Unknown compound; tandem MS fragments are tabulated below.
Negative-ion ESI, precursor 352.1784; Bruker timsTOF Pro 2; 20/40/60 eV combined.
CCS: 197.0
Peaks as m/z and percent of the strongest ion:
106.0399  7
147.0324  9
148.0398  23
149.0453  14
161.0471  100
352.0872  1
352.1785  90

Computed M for [M-H]-: 352.1784 + 1.0073 = 353.1857
Elemental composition C19H23N5O2 (+1.4 ppm, RDBE 11), picked from 35 formulas within 10 ppm.
So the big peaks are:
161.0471 C7H5N4O-, loss of C12H17NO
149.0453 C6H5N4O-, loss of C13H17NO
147.0324 C6H3N4O-, loss of C13H19NO
106.0399 C5H4N3-, loss of C14H18N2O2
Best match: Cc1ccc(C(CNc2ncnc3onc(C)c23)N2CCOCC2)cc1 [C19H23N5O2]
